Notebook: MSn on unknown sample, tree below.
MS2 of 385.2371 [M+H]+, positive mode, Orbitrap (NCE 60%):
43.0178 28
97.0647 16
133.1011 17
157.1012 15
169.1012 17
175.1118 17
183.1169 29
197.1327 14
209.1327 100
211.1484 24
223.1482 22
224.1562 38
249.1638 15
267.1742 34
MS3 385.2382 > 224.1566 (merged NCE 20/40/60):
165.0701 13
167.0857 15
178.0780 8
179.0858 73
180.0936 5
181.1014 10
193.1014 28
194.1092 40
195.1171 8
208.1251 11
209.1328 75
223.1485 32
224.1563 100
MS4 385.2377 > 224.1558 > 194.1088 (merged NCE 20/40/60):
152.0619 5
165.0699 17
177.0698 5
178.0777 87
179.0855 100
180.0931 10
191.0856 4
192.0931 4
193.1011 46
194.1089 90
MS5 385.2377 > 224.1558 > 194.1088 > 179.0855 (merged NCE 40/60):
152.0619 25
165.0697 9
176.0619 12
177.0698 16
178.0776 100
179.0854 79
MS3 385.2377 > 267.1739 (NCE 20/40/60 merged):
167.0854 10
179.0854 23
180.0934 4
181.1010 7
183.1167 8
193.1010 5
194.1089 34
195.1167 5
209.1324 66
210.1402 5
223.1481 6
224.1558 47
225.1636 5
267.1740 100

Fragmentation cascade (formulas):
C24H33O4+ -(C7H13O4)-> C17H20+ -(C2H6)-> C15H14+ -(CH3)-> C14H11+
C24H33O4+ -(C5H10O3)-> C19H23O+
FORMULA	C24H32O4
NAME	Megestrol acetate
SMILES	CC(=O)OC1(C(C)=O)CCC2C3C=C(C)C4=CC(=O)CCC4(C)C3CCC21C
